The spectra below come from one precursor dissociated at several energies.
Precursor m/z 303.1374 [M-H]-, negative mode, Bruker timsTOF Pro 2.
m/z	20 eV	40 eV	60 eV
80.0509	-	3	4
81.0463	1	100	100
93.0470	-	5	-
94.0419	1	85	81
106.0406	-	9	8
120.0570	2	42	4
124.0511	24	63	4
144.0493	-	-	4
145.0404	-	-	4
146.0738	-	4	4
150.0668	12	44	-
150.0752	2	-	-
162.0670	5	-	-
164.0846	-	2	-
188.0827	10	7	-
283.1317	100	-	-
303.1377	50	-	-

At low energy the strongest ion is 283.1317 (C14H15N6O-), but at high energy 81.0463 (C4H5N2-) outgrows it.
FORMULA: C14H17FN6O
NAME: N-{[(2S,4S)-4-fluoro-1-(pyridazin-3-yl)pyrrolidin-2-yl]methyl}-2-methyl-1H-imidazole-4-carboxamide
SMILES: Cc1nc(C(=O)NCC2CC(F)CN2c2cccnn2)c[nH]1
